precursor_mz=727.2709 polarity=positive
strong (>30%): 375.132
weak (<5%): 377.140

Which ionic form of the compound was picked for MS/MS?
[2M+Na]+
Elemental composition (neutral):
C20H20N2O4
Fragment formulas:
375.132 C20H20N2NaO4+
MS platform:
Bruker timsTOF Pro 2
CE:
40 eV
CCS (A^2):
270.8
